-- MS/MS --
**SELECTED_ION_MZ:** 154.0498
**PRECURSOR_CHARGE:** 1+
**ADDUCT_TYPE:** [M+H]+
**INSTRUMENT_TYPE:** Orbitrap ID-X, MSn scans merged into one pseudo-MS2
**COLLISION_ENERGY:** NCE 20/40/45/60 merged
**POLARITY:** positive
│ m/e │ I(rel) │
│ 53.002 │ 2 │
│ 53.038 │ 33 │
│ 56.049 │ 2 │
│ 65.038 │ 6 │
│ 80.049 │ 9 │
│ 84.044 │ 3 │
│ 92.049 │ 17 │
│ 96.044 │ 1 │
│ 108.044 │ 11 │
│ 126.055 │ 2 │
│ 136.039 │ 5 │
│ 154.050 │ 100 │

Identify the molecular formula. C7H7NO3. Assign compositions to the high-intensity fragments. 108.044 C6H6NO+; 92.049 C6H6N+; 80.049 C5H6N+. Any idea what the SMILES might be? Cc1c[nH]cc(C(=O)O)c1=O. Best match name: 4-hydroxy-5-methylpyridine-3-carboxylic acid.
